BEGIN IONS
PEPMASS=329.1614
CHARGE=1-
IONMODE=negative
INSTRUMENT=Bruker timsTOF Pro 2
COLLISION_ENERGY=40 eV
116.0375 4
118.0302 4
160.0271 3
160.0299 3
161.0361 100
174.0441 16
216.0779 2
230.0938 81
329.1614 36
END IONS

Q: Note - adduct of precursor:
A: [M-H]-
Q: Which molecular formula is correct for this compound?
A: C17H22N4O3
Q: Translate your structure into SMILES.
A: CN(C)C(=O)C1CCN(c2nc3ccccc3c(=O)n2CCO)C1
